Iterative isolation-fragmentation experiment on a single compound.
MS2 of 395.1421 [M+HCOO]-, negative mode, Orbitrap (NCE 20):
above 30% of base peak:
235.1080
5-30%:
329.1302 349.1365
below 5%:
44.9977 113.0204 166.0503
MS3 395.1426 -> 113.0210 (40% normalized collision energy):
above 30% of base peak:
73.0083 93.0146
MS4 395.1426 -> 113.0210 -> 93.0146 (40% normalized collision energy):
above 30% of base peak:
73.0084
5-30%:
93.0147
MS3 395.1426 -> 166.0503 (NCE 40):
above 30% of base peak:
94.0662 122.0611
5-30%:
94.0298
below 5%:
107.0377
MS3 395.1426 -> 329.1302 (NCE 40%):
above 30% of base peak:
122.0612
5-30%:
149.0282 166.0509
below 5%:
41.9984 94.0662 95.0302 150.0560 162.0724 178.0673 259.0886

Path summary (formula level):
C19H21F2N2O5- -(C13H18N2O5)-> C6H3F2- -(FH)-> C6H2F-
C19H21F2N2O5- -(CH3FO2)-> C18H18FN2O3-
Q: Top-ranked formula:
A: C18H20F2N2O3
Q: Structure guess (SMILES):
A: CCc1cc(C(=O)NC(CC)C(O)c2c(F)cccc2F)cc(=O)[nH]1
